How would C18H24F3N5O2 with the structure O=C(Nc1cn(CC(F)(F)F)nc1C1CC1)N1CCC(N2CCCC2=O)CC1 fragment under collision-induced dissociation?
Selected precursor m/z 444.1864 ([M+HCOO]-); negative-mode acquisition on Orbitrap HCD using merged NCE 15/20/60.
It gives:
44.9977:152
84.0449:103 = C4H6NO-
135.0170:118
143.0056:92
148.0510:132 = C7H6N3O-
163.0118:227
210.0477:93
398.1811:1000 = C18H23F3N5O2-
